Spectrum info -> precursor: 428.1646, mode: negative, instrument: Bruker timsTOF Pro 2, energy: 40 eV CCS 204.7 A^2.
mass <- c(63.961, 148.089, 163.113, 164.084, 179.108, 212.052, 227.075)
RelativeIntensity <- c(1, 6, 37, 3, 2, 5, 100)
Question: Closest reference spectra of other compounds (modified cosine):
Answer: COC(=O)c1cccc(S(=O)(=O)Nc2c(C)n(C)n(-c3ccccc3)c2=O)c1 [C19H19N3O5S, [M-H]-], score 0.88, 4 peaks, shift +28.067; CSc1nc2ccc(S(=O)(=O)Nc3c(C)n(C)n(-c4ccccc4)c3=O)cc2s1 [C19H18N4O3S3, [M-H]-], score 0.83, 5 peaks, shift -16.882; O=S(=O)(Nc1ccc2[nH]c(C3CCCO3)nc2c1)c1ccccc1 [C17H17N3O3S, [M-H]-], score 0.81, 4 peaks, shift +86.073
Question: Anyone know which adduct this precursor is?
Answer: [M-H]-
Question: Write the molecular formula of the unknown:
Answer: C22H27N3O4S
Question: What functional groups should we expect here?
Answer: methoxy; sulfonamide; benzene ring; pyrazole
Question: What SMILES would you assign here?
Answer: COc1cc(C)c(S(=O)(=O)Nc2c(C)n(C)n(-c3ccccc3)c2=O)cc1C(C)C
